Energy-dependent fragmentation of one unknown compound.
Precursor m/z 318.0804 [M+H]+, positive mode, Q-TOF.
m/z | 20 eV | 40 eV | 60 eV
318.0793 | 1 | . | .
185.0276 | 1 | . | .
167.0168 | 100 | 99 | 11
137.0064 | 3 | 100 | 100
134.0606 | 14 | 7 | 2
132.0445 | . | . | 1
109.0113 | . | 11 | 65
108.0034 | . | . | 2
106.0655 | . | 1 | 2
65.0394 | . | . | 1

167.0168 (C8H7O2S+) is most intense at low collision energy but is overtaken by 137.0064 (C7H5OS+) at high collision energy.
1. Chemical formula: C16H15NO4S
2. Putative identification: 2-(2-{4H,6H,7H-thieno[3,2-c]pyran-2-amido}phenyl)acetic acid
3. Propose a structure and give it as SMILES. O=C(O)Cc1ccccc1NC(=O)c1cc2c(s1)CCOC2
